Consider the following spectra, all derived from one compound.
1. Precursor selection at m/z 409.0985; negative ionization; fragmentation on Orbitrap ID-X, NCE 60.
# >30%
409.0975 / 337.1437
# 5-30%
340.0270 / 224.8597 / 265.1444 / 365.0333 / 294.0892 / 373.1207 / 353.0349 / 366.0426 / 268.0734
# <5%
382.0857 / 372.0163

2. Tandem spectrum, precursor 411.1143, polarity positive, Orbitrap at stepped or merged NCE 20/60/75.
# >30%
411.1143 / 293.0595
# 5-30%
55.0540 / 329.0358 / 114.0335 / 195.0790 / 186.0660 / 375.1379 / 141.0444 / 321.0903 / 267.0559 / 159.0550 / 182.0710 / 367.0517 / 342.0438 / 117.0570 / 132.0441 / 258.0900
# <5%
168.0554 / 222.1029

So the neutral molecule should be 410.1058 from 409.0985 as [M-H]-, 410.1070 from 411.1143 as [M+H]+.
Neutral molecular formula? C22H20Cl2N4
Fragmentation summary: from the [M-H]- precursor, 365.0333 C19H11Cl2N4-, 340.0270 C17H10Cl2N4-, 337.1437 C22H17N4-, 294.0892 C19H10N4-, 265.1444 C16H17N4-
What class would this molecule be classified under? Quinolines and derivatives / Imidazoquinolines
Structural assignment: Clc1ccc(Nc2nc3ccccc3c3nc(C4CCCCC4)[nH]c23)cc1Cl
